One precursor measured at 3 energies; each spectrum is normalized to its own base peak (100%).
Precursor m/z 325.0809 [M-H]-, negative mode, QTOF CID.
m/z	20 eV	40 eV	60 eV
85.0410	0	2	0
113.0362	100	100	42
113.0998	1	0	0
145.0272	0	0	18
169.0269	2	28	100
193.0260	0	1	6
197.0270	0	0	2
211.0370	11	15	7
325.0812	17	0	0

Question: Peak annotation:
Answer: 145.0272 C7H4F3-
Question: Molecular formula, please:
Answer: C15H13F3N2O3
Question: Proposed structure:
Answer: CNC(=O)CNC(=O)c1ccc(-c2cccc(C(F)(F)F)c2)o1
